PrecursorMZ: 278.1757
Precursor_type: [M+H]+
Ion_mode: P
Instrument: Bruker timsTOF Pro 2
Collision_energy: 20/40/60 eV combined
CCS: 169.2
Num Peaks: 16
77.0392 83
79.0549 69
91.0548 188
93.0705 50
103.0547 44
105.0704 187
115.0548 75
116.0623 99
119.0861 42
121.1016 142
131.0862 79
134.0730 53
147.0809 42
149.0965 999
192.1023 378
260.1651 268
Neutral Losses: H2O (water) to 260.1651
Formula: C16H23NO3
Smiles: Cc1cc(CCNC(=O)CC2(O)CCC2)cc(C)c1O
